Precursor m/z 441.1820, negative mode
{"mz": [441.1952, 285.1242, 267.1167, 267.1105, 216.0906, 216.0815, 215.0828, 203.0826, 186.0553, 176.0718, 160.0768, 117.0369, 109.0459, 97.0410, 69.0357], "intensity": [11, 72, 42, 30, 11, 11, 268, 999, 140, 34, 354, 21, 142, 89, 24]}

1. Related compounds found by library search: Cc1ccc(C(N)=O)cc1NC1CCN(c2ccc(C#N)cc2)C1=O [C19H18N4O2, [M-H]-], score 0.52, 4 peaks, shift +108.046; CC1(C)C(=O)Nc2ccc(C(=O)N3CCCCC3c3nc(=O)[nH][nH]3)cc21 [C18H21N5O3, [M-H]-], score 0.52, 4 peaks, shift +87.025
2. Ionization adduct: [M+HCOO]-
3. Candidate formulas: C23H25FN2O3 (-2.8 ppm), C20H35Cl2FS (+4.4 ppm), C20H32ClF3S (-6.9 ppm), C13H26F2N8O2S (-7.5 ppm), C14H24N10O2S (+8.5 ppm); 91 CHNOPSFCl formulas within 10 ppm
4. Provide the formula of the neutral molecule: C23H25FN2O3
5. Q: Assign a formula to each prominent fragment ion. 215.0828 C12H11N2O2-; 203.0826 C11H11N2O2-; 186.0553 C11H8NO2-; 160.0768 C10H10NO-; 109.0459 C7H6F-
6. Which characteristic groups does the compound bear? alcohol; urea; benzene ring; piperidine; furan; aryl fluoride
7. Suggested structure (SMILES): CC(NC(=O)N1CCC(O)(Cc2ccc(F)cc2)CC1)c1cc2ccccc2o1
8. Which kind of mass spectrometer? Bruker timsTOF Pro 2
9. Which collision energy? 40 eV
10. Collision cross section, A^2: 209.8
